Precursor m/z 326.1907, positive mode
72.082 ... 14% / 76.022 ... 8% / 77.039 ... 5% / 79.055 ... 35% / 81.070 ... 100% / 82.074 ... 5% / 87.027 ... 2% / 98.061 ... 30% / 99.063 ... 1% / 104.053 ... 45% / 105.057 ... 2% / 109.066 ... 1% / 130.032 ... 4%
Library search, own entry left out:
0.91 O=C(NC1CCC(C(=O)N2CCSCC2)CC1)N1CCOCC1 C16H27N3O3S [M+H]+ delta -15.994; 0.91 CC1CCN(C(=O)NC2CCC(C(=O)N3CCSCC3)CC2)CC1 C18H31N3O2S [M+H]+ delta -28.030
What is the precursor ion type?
[M+H]+
Mass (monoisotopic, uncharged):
325.1824
Which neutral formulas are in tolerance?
C9H27N9S2 (+1.0 ppm), C16H27N3O2S (+3.2 ppm), C18H25F2NO2 (-5.9 ppm); 25 CHNOPSFCl formulas within 10 ppm
Formula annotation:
C16H27N3O2S
Deduced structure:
O=C(NC1CCC(C(=O)N2CCSCC2)CC1)N1CCCC1
Instrument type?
Bruker timsTOF Pro 2
Which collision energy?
60 eV
CCS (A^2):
180.3
